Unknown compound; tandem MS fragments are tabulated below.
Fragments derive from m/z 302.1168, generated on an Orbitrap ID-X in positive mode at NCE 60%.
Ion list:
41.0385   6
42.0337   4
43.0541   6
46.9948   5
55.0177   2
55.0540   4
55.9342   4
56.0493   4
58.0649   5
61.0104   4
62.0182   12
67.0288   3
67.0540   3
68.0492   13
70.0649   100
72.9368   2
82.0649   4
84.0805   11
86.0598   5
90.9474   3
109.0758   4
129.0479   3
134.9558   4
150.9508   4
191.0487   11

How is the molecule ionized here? [M+H]+
What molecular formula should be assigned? C12H19N3O4S
Structure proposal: CC(C)c1ncc(S(=O)(=O)N(CCC(=O)O)C2CC2)[nH]1
